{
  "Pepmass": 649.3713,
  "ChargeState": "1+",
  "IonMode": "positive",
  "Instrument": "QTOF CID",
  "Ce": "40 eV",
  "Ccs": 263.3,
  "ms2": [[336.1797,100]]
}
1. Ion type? [2M+Na]+
2. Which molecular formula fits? C17H23N5O
